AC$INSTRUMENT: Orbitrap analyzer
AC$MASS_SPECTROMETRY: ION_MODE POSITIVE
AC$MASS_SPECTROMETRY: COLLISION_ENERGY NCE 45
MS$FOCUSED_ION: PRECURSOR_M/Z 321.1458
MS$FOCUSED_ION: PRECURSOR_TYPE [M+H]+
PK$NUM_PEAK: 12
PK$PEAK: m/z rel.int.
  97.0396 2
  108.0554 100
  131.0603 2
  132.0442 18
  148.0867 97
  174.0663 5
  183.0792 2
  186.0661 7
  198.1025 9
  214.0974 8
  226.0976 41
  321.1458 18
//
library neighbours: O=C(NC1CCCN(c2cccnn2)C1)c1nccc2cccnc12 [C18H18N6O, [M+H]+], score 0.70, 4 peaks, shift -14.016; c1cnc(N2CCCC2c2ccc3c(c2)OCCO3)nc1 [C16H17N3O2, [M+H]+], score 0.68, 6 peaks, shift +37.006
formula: C17H16N6O
groups: pyridine; pyrimidine
smiles: c1cc(-c2ccncc2)nn(CC2CN(c3ncccn3)C2)c1=O
